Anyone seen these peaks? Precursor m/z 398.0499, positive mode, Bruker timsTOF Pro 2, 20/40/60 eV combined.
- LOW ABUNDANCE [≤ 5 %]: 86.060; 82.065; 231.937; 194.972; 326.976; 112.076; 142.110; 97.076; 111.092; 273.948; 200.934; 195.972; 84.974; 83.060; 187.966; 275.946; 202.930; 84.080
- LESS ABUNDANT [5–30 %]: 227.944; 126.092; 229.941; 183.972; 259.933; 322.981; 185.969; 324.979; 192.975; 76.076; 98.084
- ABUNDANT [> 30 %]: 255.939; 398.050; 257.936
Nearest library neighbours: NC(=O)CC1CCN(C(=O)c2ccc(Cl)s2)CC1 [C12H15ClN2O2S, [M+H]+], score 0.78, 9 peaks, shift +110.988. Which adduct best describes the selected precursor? [M+H]+. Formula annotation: C17H17Cl2N3O2S. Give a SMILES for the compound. CN1CCOC2CN(C(=O)c3csc(-c4ccc(Cl)c(Cl)c4)n3)CC21.
